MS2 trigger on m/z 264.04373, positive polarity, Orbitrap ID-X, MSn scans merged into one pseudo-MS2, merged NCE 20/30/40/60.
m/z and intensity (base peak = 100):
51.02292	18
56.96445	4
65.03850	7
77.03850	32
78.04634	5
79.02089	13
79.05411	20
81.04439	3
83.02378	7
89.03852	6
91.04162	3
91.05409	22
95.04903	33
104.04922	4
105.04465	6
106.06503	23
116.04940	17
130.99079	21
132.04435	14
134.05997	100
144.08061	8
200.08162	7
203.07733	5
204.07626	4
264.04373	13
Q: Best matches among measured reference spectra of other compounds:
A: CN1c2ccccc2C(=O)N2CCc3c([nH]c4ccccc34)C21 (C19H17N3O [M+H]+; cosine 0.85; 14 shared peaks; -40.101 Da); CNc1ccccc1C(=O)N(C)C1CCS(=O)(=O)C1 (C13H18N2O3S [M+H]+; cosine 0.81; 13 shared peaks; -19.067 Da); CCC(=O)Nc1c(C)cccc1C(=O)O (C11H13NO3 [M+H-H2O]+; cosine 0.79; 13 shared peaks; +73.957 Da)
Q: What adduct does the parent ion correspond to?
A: [M+H-H2O]+
Q: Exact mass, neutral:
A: 281.0470
Q: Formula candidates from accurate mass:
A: C11H11N3O4S (0.0 ppm), C14H8ClN5 (+0.7 ppm), C9H5F2N7O2 (-0.9 ppm), C10H13ClFNO5 (+1.4 ppm), C7H15F3NO3PS (+2.8 ppm); 24 CHNOPSFCl formulas within 5 ppm
Q: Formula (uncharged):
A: C11H11N3O4S
Q: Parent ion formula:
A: C11H10N3O3S+
Q: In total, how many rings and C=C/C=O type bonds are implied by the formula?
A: 8
Q: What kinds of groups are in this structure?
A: carboxylic acid, aniline nitrogen, sulfonamide, benzene ring, pyrazole
Q: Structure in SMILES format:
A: CN(c1ccccc1C(=O)O)S(=O)(=O)c1cn[nH]c1
